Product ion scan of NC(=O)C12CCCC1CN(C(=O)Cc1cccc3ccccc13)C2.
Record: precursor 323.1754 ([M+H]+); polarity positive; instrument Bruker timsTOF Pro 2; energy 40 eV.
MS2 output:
strong (>30%): 110.097 [C7H12N+] 141.070 [C11H9+]
medium (5-30%): 81.070 [C6H9+] 138.092 [C8H12NO+] 155.118 [C8H15N2O+] 278.155 [C19H20NO+]
weak (<5%): 93.070 [C7H9+] 115.054
CCS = 176.8
